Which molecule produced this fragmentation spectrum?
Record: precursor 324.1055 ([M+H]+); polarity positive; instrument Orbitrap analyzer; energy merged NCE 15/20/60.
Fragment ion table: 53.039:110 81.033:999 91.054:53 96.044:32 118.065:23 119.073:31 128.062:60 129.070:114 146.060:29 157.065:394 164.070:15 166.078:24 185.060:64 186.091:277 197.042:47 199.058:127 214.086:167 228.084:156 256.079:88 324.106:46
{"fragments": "256.079 C15H14NOS+, 228.084 C14H14NS+, 214.086 C13H12NO2+, 199.058 C13H11S+, 186.091 C12H12NO+, 91.054 C7H7+, 81.033 C5H5O+, 53.039 C4H5+", "formula": "C19H17NO2S", "smiles": "O=C(NCc1ccco1)C(Sc1ccccc1)c1ccccc1"}
